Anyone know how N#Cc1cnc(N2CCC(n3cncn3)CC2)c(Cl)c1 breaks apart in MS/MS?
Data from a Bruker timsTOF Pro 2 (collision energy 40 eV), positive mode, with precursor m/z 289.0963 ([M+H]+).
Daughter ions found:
130.0408 2 C7H4N3+
136.9911 8 C6H2ClN2+
139.0072 3 C6H4ClN2+
156.0565 3 C9H6N3+
164.0017 3 C7H3ClN3+
166.0179 100 C7H5ClN3+
178.0179 2 C8H5ClN3+
192.0334 22 C9H7ClN3+
220.0649 5 C11H11ClN3+
Collision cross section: 174.7
